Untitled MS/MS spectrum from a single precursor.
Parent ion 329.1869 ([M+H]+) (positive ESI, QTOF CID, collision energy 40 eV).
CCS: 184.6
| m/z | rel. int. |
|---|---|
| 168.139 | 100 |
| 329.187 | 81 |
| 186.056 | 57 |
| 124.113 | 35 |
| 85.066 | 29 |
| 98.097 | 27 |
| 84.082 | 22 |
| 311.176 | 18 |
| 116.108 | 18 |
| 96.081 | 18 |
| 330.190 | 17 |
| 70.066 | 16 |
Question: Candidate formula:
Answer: C19H24N2O3
Question: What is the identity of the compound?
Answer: 3-{1-[(oxolan-2-yl)methyl]piperidin-4-yl}-1H-indole-5-carboxylic acid
Question: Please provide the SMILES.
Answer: O=C(O)c1ccc2[nH]cc(C3CCN(CC4CCCO4)CC3)c2c1
